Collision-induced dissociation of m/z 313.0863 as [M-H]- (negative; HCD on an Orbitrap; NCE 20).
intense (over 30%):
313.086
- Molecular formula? C13H18N2O5S
- What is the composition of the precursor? C13H17N2O5S-
